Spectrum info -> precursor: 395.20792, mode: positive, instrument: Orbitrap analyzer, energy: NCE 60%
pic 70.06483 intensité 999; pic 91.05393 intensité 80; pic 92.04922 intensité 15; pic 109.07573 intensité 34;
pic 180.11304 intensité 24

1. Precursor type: [M+H]+
2. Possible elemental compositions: C13H28FN8O3P (+0.1 ppm), C22H26N4O3 (+0.4 ppm), C19H33ClF2N2S (-3.7 ppm), C12H27FN10O2S (-4.3 ppm), C21H31ClN2O3 (-4.3 ppm); 38 CHNOPSFCl formulas within 5 ppm
3. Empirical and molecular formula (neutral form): C22H26N4O3
4. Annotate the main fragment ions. 109.07573 C6H9N2+; 91.05393 C7H7+; 70.06483 C4H8N+
5. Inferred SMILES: O=C(CCNC(=O)C1CCCN1C(=O)Cc1ccccc1)NCc1cccnc1
